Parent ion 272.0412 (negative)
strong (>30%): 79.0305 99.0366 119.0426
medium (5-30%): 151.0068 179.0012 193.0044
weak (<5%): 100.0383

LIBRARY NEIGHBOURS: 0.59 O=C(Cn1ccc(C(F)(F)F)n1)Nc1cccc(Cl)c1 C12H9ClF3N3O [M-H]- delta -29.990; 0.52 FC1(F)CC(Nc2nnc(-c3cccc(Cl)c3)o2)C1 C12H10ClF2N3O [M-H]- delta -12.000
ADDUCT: [M-H]-
FORMULA: C11H10ClF2N3O
SMILES: c1c(Cl)cccc1-c1nnc(NCC(C)(F)F)o1
INSTRUMENT: Bruker timsTOF Pro 2
COLLISION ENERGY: 40 eV
CCS: 159.4
